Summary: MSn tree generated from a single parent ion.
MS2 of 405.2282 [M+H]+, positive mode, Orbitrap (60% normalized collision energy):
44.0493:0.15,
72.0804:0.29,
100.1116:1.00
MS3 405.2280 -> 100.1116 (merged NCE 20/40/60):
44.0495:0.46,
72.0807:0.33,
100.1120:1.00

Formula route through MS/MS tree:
C24H29N4O2+ -(C18H15N3O2)-> C6H14N+
Assigned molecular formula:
C24H28N4O2
2D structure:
CCN(CC)CCn1c2ccccc2n2c(C(C)=O)c(-c3ccc(OC)cc3)nc12
What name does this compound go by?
1-[9-[2-(diethylamino)ethyl]-2-(4-methoxyphenyl)-9H-imidazo[1,2-a]benzimidazol-3-yl]ethanone
